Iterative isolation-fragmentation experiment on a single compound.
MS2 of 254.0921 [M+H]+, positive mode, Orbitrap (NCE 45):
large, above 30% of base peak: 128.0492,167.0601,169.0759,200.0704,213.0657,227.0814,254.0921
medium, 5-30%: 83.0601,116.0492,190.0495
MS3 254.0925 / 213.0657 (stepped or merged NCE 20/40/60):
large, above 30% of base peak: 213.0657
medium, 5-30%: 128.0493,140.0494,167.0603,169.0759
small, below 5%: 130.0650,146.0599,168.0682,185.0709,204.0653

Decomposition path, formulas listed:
C14H12N3O2+, minus C2H3N gives C12H9N2O2+
MolecularFormula: C14H11N3O2. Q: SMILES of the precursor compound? c1(C)nccn1-c1cc(C(=O)O)c2ccccc2n1.
